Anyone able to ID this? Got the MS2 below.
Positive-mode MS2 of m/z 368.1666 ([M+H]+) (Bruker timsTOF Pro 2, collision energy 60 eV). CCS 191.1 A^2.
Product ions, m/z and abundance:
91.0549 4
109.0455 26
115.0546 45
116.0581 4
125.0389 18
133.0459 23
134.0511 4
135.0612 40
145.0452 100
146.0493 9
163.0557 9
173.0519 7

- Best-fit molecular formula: C22H22FNO3
- SMILES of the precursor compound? O=C(C1CC1c1ccc(F)cc1)N1CCC(C(=O)O)(c2ccccc2)CC1
- Name: 1-[2-(4-fluorophenyl)cyclopropanecarbonyl]-4-phenylpiperidine-4-carboxylic acid
